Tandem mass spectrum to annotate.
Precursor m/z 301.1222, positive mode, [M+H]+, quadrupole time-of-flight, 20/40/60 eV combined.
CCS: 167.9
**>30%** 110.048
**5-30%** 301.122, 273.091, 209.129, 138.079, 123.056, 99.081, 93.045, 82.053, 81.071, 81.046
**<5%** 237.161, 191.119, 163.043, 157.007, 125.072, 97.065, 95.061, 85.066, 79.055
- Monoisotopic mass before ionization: 300.1144
- Molecular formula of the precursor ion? C13H21N2O4S+
- Major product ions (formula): 273.091 C11H17N2O4S+, 110.048 C5H6N2O+, 82.053 C4H6N2+
- m/z 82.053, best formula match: C4H6N2+
- What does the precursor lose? C2H4 (ethylene) to 273.091
- Which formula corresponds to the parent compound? C13H20N2O4S
- Ring/double-bond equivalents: 5
- Does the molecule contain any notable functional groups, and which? sulfonamide; pyridine
- Top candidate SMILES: CCOc1ncccc1NS(=O)(=O)CC1CCCCO1
